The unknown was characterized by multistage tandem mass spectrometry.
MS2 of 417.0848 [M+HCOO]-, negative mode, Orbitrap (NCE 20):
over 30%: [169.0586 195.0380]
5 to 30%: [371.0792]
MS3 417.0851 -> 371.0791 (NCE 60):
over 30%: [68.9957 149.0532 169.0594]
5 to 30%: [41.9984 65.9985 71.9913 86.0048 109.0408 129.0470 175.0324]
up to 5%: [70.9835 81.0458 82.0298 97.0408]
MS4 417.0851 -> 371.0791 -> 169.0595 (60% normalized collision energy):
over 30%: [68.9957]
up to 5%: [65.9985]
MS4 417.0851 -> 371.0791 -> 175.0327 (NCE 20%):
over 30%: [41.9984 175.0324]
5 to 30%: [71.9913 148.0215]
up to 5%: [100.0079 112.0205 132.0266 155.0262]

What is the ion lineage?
C16H16F3N4O4S- -(CH2O2)-> C15H14F3N4O2S- -(C10H6N2OS)-> C5H8F3N2O-
C16H16F3N4O4S- -(CH2O2)-> C15H14F3N4O2S- -(C9H9FN2S)-> C6H5F2N2O2-
Formula: C15H15F3N4O2S
Smiles: CC(NC(=O)Nc1csnc1-c1ccccc1)C(=O)NCC(F)(F)F
